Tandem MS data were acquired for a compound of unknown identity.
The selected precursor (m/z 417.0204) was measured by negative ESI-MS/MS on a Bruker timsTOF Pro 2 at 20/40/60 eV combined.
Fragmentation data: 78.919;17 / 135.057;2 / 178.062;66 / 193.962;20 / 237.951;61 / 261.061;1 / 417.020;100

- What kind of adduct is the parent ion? [M-H]-
- Provide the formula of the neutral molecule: C17H15BrN4O4
- Can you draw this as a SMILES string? NC(=O)c1cc(NC(=O)CNC(=O)c2cccc(Br)c2)cc(C(N)=O)c1
- Give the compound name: 5-{2-[(3-bromophenyl)formamido]acetamido}benzene-1,3-dicarboxamide
